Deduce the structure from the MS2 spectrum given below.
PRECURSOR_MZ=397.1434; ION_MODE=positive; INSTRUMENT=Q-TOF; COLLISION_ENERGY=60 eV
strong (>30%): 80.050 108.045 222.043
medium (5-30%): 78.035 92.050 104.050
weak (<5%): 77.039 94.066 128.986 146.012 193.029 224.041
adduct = [M+H]+
neutral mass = 396.1353
precursor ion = C21H22ClN4O2+
fragments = 222.043 C10H9ClN3O+; 108.045 C6H6NO+; 80.050 C5H6N+
diagnostic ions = 77.039 = phenyl
formula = C21H21ClN4O2
rdbe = 13
groups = aniline nitrogen; benzene ring; pyridine; aryl chloride
smiles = O=c1c(Cl)c(NCc2cccnc2OC2CCCC2)cnn1-c1ccccc1
